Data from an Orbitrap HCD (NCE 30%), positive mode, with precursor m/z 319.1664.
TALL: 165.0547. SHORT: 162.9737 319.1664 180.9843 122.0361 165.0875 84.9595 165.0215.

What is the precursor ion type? [M+H]+. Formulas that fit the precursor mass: C20H21F3 (-1.3 ppm), C11H24F2N2O6 (-3.5 ppm), C17H22N2O4 (+3.7 ppm); 17 CHNOPSFCl formulas within 5 ppm. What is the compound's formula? C17H22N2O4. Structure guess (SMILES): COc1cccc(C(=O)N2CCC3(CC2)CNC(=O)C3)c1OC.
